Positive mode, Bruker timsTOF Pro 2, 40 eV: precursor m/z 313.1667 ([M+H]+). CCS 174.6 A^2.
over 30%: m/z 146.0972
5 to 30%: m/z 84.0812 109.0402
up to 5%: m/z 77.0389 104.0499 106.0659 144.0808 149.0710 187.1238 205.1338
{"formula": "C17H20N4O2", "smiles": "Cc1cc(C(=O)N(C)C2CCCN(c3ccccc3)C2=O)[nH]n1"}
